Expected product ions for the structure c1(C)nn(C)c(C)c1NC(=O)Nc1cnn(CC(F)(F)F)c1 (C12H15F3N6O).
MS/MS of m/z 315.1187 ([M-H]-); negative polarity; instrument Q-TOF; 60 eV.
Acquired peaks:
Ion m/z = 67.032, 68.996, 76.019, 81.033, 94.041, 97.021, 104.025, 109.064, 122.015, 123.000, 130.030, 135.041, 143.007, 150.008
norm. int. = 7, 16, 7, 92, 12, 100, 3, 9, 50, 31, 5, 4, 7, 3
